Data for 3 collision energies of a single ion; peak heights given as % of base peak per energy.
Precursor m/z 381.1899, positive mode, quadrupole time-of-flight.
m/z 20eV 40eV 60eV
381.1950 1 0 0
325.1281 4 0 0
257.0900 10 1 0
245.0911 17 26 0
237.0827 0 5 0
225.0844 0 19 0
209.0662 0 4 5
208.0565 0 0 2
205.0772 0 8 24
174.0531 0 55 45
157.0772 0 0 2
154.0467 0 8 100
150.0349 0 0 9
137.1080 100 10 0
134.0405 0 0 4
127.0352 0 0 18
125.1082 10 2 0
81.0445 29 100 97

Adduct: [M+H]+
Formula: C19H23F3N4O
Smiles: CC(C)(C)n1cc(CNC2CCN(c3ccccc3C(F)(F)F)C2=O)cn1
